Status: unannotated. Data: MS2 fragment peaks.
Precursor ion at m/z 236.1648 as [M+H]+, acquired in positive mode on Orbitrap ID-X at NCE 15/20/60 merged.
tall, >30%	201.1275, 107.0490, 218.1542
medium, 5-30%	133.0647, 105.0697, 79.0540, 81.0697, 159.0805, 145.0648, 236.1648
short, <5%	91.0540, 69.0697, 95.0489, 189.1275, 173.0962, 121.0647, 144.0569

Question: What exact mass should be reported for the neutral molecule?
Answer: 235.1572
Question: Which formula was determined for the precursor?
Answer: C14H22NO2+
Question: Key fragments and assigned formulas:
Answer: 218.1542 C14H20NO+, 201.1275 C14H17O+, 107.0490 C7H7O+
Question: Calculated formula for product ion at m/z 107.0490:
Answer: C7H7O+
Question: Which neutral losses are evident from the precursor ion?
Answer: H2O (water) to 218.1542
Question: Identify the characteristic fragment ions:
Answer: 91.0540 = benzyl/tropylium
Question: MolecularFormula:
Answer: C14H21NO2
Question: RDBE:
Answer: 5
Question: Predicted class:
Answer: Organic oxygen compounds > Organooxygen compounds > Alcohols and polyols
Question: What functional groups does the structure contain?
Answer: phenol; alcohol; primary amine; benzene ring
Question: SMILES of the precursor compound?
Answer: NCC(c1ccc(O)cc1)C1(O)CCCCC1
